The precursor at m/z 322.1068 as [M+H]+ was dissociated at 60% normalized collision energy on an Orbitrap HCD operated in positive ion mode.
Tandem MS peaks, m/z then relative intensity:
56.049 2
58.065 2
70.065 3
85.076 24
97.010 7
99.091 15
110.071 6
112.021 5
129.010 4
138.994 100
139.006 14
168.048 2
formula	C14H16ClN5O2
smiles	C(=O)(NCc1nc(OC)nc(N(C)C)n1)c1ccccc1Cl
